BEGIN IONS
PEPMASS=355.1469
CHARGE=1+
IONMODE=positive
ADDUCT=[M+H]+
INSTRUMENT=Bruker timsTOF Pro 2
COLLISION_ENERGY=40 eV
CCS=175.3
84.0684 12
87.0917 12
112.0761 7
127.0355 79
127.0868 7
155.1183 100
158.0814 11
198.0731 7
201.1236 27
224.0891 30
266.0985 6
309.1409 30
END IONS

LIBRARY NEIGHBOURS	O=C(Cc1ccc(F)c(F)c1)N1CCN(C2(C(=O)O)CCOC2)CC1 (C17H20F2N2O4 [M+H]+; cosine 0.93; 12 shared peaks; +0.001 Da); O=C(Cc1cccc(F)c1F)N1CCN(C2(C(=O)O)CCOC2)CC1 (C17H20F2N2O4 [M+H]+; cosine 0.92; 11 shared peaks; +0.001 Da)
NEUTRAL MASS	354.1391
FORMULA	C17H20F2N2O4
SMILES	O=C(Cc1cc(F)ccc1F)N1CCN(C2(C(=O)O)CCOC2)CC1
